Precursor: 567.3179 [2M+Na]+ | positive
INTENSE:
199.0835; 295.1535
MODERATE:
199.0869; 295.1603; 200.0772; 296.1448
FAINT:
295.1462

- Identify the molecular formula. C15H20N4O
- Which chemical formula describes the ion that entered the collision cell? C30H40N8NaO2+
- Structure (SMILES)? Cc1ccnc(NC(=O)CC(C)n2nc(C)cc2C)c1
- Instrument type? Bruker timsTOF Pro 2
- Which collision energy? 40 eV
- Collision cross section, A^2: 250.4
